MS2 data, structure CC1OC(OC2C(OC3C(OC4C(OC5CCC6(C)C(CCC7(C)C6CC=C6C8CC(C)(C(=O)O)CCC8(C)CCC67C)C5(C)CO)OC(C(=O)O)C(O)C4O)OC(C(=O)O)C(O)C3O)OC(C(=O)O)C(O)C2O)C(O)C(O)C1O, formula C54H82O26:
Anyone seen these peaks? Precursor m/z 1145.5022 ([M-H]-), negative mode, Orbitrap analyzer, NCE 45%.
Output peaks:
72.9927:999[C2HO3-] 113.0241:758[C5H5O3-] 321.0807:419[C12H17O10-] 85.0291:325[C4H5O2-] 71.0135:311[C3H3O2-] 133.0138:211[C4H5O5-] 339.0902:184 89.0240:128[C3H5O3-]
